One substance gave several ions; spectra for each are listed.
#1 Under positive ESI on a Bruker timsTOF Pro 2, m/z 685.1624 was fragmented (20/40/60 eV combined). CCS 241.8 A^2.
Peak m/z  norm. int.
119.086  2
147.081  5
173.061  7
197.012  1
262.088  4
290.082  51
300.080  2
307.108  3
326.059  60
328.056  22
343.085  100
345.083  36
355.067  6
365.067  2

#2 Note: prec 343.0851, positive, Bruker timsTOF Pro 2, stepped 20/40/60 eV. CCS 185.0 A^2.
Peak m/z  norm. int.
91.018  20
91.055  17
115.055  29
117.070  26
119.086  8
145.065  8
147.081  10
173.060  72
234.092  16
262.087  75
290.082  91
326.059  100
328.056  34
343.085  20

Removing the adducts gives 342.0776 from 685.1624 as [2M+H]+; 342.0778 from 343.0851 as [M+H]+.
FORMULA	C18H15ClN2O3
FRAGMENTS	from the [M+H]+ precursor, 326.059 C18H13ClNO3+; 290.082 C18H12NO3+; 262.087 C17H12NO2+; 173.060 C11H9O2+; 115.055 C9H7+
SMILES	Cc1c(C(=O)Nc2cc(C(N)=O)ccc2Cl)oc2c(C)cccc12
